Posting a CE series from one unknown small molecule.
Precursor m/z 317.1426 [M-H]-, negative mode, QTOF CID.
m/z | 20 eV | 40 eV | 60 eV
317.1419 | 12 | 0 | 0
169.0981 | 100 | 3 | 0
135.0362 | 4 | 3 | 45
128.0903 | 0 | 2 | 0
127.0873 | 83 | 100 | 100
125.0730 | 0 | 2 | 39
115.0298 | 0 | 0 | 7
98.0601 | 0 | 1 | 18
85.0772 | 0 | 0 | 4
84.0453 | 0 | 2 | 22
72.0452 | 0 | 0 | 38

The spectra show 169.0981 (C8H13N2O2-) as the strongest signal at low energy, with 127.0873 (C6H11N2O-) taking its place at high energy.
fragments: 169.0981 C8H13N2O2-, 135.0362 C7H4FN2-, 127.0873 C6H11N2O-, 98.0601 C5H8NO-, 84.0453 C4H6NO-, 72.0452 C3H6NO-
formula: C16H19FN4O2
smiles: CC(=O)N1CCN(C(=O)CCNc2ccc(F)cc2C#N)CC1
